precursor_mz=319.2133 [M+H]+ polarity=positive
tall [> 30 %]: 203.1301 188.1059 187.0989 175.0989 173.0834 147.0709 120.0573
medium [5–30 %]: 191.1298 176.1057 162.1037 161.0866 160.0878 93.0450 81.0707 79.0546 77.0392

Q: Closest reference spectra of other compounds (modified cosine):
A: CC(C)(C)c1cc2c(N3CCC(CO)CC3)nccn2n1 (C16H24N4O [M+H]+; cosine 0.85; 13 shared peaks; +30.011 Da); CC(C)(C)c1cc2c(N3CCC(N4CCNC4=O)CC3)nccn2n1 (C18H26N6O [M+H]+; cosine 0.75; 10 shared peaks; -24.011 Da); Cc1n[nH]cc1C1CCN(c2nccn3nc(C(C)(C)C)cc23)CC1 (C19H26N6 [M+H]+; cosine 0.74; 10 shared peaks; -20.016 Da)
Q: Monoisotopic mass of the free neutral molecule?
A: 318.2056
Q: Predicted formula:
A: C17H26N4O2
Q: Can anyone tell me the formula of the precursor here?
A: C17H27N4O2+
Q: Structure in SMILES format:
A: c1(NCCC2(O)CCOCC2)nccn2nc(C(C)(C)C)cc12
Q: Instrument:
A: Bruker timsTOF Pro 2
Q: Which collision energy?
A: 60 eV
Q: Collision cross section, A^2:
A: 185.6
